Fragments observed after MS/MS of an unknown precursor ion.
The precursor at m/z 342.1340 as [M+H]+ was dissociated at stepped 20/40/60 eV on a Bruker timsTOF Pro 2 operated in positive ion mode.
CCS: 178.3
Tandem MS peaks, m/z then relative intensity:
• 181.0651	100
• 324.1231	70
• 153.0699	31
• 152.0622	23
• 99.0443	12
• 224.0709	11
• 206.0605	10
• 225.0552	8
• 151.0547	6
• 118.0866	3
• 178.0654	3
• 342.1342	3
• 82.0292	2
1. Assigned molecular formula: C19H19NO5
2. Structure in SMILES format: O1CCOCC1CNC(=O)c1ccccc1-c1ccccc1C(=O)O
